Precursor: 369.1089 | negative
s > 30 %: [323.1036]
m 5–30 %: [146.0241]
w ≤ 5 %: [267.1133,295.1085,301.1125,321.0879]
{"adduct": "[M+HCOO]-", "formula": "C18H16N2O4", "precursor_ion": "C19H17N2O6-", "fragments": "323.1036 C18H15N2O4-; 146.0241 C8H4NO2-", "neutral_losses": "CH2O2 (formic acid from the adduct) to 323.1036", "rdbe": "12", "groups": "lactam; alcohol; benzene ring", "smiles": "O=C1c2ccccc2C(O)N1CCN1C(=O)c2ccccc2C1O", "instrument": "Orbitrap ID-X", "collision_energy": "20% (normalized)"}
